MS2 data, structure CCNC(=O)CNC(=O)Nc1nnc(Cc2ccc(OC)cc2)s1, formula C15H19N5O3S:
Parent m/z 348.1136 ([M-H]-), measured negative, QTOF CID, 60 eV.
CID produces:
# mz	Intensity
127.052	100
72.986	66
162.001	20
163.009	15
149.005	11
150.014	8
178.033	4
145.044	4
205.034	4
136.001	4
CCS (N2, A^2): 203.4
